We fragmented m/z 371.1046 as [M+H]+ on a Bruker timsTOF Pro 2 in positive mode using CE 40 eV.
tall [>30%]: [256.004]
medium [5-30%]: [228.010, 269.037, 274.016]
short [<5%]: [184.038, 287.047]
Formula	C17H17F3N2O2S
Smiles	CN(CC1(CO)CC1)C(=O)c1csc(-c2cccc(C(F)(F)F)c2)n1
Name	N-{[1-(hydroxymethyl)cyclopropyl]methyl}-N-methyl-2-[3-(trifluoromethyl)phenyl]-1,3-thiazole-4-carboxamide
